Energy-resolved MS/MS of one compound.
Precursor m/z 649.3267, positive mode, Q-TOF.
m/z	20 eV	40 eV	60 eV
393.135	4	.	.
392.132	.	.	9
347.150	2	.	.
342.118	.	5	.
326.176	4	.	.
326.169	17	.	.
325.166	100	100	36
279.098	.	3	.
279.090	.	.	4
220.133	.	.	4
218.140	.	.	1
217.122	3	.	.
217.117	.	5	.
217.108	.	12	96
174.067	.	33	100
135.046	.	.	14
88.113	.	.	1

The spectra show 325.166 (C18H21N4O2+) as the strongest signal at low energy, with 174.067 (C9H8N3O+) taking its place at high energy.
adduct	[2M+H]+
fragments	325.166 C18H21N4O2+, 217.108 C11H13N4O+, 174.067 C9H8N3O+
formula	C18H20N4O2
smiles	Cc1cccc(OCCNC(=O)c2cnc3cc(C)nn3c2C)c1
